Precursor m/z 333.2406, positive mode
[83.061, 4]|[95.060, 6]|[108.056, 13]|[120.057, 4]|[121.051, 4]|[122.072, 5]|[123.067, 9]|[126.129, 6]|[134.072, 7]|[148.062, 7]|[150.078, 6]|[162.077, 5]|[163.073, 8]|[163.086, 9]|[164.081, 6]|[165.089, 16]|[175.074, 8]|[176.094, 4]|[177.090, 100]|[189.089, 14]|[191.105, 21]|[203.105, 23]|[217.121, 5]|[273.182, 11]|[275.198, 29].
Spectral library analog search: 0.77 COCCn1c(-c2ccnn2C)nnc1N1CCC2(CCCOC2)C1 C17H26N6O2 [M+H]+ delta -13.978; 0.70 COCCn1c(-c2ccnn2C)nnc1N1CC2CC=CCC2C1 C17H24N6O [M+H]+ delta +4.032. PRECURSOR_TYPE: [M+H]+. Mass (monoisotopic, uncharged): 332.2325. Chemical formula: C17H28N6O. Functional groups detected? methoxy, pyrazole. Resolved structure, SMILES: COCCn1c(-c2ccnn2C)nnc1N1CCCC(C)(C)CC1. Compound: 1-[4-(2-methoxyethyl)-5-(1-methyl-1H-pyrazol-5-yl)-4H-1,2,4-triazol-3-yl]-4,4-dimethylazepane. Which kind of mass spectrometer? Bruker timsTOF Pro 2. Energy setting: 60 eV. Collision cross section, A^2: 179.6.
